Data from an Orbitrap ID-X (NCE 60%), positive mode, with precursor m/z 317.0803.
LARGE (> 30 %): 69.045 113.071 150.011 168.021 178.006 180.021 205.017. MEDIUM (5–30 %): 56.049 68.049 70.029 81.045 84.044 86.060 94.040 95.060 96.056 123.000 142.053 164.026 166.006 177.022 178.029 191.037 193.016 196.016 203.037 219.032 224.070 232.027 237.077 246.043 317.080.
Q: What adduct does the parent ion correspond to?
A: [M+H]+
Q: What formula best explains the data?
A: C15H13ClN4O2
Q: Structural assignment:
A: Clc1ccc2c(c1)C=Nc1c(ncnc1N1CCOCC1)O2
